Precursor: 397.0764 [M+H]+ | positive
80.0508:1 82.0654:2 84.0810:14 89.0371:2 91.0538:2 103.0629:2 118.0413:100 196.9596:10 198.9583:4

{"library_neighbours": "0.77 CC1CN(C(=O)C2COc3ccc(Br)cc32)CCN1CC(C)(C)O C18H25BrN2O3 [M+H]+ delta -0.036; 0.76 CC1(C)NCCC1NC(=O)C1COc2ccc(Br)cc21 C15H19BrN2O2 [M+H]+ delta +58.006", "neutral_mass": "396.0685", "formula": "C17H21BrN2O4", "precursor_ion": "C17H22BrN2O4+", "smiles": "CN(CC(=O)O)C1CCN(C(=O)C2COc3ccc(Br)cc32)CC1", "instrument": "Bruker timsTOF Pro 2", "collision_energy": "60 eV", "ccs": "178.9"}
